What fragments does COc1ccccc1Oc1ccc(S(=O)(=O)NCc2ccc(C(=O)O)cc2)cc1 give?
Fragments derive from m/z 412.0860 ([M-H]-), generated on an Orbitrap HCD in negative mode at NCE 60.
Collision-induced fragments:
strong (>30%): 93.0338 [C6H5O-]
medium (5-30%): 109.0288 [C6H5O2-] 185.0596 [C12H9O2-] 262.0530 [C13H12NO3S-] 199.0390 64.9696 [HO2S-] 108.0209 [C6H4O2-] 183.0440 [C12H7O2-] 63.9618 [O2S-] 278.0480 [C13H12NO4S-] 171.0441 198.0548 155.9877 [C6H4O3S-] 170.0601 107.0369 170.9985
